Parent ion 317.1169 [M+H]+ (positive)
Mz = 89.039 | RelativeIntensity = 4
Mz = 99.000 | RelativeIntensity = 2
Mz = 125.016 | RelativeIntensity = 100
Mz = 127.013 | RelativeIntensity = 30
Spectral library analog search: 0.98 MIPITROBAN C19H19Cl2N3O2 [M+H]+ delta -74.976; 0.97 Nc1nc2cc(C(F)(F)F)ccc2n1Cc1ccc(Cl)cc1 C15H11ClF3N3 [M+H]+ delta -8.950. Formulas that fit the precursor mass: C21H16O3 (-1.0 ppm), C13H20N2O5S (+1.0 ppm), C16H17ClN4O (+1.7 ppm), C11H25O6PS (-4.2 ppm), C13H23ClF2O2S (+6.6 ppm); 61 CHNOPSFCl formulas within 10 ppm. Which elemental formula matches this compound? C16H17ClN4O. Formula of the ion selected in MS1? C16H18ClN4O+. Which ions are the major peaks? 125.016 C7H6Cl+; 89.039 C7H5+. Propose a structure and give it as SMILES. O=C(Nc1ncn(Cc2ccc(Cl)cc2)n1)C1CC1C1CC1. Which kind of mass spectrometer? Bruker timsTOF Pro 2. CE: 40 eV. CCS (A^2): 183.5.
